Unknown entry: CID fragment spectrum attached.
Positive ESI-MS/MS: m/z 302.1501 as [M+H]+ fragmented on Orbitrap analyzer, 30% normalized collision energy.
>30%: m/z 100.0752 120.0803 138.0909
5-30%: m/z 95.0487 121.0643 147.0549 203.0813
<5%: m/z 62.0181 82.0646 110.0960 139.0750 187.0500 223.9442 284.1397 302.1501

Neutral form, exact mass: 301.1426. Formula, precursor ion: C16H20N3O3+. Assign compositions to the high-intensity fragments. 138.0909 C8H12NO+, 120.0803 C8H10N+, 100.0752 C5H10NO+. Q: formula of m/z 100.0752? C5H10NO+. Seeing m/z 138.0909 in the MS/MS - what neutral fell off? C8H8N2O2. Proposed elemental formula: C16H19N3O3. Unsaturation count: 9. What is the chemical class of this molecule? Organoheterocyclic compounds > Diazanaphthalenes. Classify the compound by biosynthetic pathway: Alkaloids > Anthranilic acid alkaloids. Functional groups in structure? ketone, alcohol, secondary amine, benzene ring, piperidine, pyrimidine. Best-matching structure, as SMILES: O=C(CC1NCCCC1O)Cn1cnc2ccccc2c1=O. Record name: Febrifugine. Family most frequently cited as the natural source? Hydrangeaceae.
